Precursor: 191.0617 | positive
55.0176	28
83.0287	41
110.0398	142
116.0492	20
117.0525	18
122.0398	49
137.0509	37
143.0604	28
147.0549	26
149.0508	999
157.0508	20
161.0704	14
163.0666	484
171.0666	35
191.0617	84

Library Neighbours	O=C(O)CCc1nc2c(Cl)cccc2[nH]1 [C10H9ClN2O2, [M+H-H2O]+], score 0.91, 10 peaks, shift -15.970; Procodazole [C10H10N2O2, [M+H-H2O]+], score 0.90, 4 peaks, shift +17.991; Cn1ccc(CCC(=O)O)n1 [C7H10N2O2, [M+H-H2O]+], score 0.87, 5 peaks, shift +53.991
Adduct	[M+H-H2O]+
Candidate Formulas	C10H9FN2O2 (+0.9 ppm), C11H13O2P (-1.6 ppm), C5H10ClFN6 (+5.0 ppm); 5 CHNOPSFCl formulas within 5 ppm
Formula	C10H9FN2O2
Fragments	163.0666 C9H8FN2+, 149.0508 C8H6FN2+, 137.0509 C7H6FN2+
Smiles	c1ccc(F)c2nc(CCC(=O)O)[nH]c12
Instrument	Orbitrap ID-X
Collision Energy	NCE 45%
